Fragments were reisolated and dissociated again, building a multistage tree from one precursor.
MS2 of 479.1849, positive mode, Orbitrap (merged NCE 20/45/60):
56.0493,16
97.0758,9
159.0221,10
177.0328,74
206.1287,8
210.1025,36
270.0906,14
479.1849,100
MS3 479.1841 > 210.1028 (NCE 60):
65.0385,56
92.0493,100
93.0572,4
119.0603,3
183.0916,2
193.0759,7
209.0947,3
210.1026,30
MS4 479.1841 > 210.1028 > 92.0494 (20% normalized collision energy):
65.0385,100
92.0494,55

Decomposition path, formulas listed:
C24H27N6O3S+ -(C11H15N3O3S)-> C13H12N3+ -(C7H6N2)-> C6H6N+
So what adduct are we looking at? [M+H]+
Formula: C24H26N6O3S
Assigned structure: CCn1cnc(S(=O)(=O)N2CCCC(C(=O)Nc3ccc(-c4nc5ccccc5[nH]4)cc3)C2)c1
Can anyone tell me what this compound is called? N-[4-(1H-1,3-BENZODIAZOL-2-YL)PHENYL]-1-[(1-ETHYL-1H-IMIDAZOL-4-YL)SULFONYL]PIPERIDINE-3-CARBOXAMIDE
